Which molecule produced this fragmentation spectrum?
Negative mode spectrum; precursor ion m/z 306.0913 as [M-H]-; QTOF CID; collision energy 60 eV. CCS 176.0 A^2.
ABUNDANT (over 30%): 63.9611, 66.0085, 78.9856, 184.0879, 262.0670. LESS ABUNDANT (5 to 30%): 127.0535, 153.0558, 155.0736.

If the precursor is [M-H]-, then M = 306.0913 + 1.0073 = 307.0986 Da.
There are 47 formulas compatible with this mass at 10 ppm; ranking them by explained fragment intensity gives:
C14H17N3O3S -1.6 ppm, 100%
C8H18N7O2PS +1.8 ppm, 100%
C14H14FN3O4 +5.7 ppm, 89%
C10H16F2N5O2P -7.8 ppm, 89%
C12H22NO4PS -7.0 ppm, 88%
Candidate C14H17N3O3S preferred (-1.6 ppm, RDBE 8); candidates such as C8H18N7O2PS achieve the same coverage only with more heteroatom kinds.
Assigned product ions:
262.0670 C12H12N3O2S-, loss of C2H4O
184.0879 C11H10N3-, loss of C3H6O3S
78.9856 CH3O2S-, loss of C13H13N3O
66.0085 C2N3-, loss of C12H16O3S
63.9611 O2S-, loss of C14H16N3O
Q: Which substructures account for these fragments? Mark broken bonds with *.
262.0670 *CS(=O)(=O)c1nc(-c2ccc3c(c2)CCC3)n[nH]1
184.0879 *c1nc(-c2ccc3c(c2)CCC3)n[nH]1
78.9856 *CS(*)(=O)=O
66.0085 *c1n[nH]c(*)n1
Thus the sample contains 1-{[3-(2,3-dihydro-1H-inden-5-yl)-1H-1,2,4-triazol-5-yl]sulfonyl}propan-2-ol (C14H17N3O3S), drawn as CC(O)CS(=O)(=O)c1nc(-c2ccc3c(c2)CCC3)n[nH]1.
